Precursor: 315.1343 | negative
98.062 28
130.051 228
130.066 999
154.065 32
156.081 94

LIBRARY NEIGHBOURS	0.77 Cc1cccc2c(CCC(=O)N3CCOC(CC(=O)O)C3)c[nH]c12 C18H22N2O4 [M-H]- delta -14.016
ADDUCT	[M-H]-
NEUTRAL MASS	316.1423
CANDIDATE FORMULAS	C14H24ClF3O2 (-0.4 ppm), C17H20N2O4 (-2.3 ppm), C8H22FN6O4P (-2.7 ppm); 44 CHNOPSFCl formulas within 10 ppm
FORMULA	C17H20N2O4
FRAGMENTS	156.081 C11H10N-; 154.065 C11H8N-; 130.066 C9H8N-; 130.051 C5H8NO3-
RDBE	9
NAME	4-[3-(7-methyl-1H-indol-3-yl)propanoyl]morpholine-3-carboxylic acid
SMILES	O=C(CCc1c[nH]c2c(C)cccc12)N1CCOCC1C(=O)O
INSTRUMENT	Bruker timsTOF Pro 2
COLLISION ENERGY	60 eV
CCS	176.6
